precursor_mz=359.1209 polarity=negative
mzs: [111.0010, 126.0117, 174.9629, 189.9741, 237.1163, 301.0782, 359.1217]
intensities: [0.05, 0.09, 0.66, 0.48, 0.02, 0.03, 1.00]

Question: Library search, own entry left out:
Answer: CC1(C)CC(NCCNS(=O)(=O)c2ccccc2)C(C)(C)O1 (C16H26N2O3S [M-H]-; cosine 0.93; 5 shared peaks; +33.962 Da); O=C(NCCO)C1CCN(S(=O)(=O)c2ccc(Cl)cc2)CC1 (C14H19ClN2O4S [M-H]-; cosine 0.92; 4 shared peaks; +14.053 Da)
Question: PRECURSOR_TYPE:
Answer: [M-H]-
Question: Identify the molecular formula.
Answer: C16H25ClN2O3S
Question: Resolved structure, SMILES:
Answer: CC1(C)CC(NCCNS(=O)(=O)c2cccc(Cl)c2)C(C)(C)O1
Question: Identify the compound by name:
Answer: 3-chloro-N-{2-[(2,2,5,5-tetramethyloxolan-3-yl)amino]ethyl}benzene-1-sulfonamide
Question: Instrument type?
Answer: Bruker timsTOF Pro 2
Question: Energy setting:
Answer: 40 eV
Question: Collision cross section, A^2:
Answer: 187.5
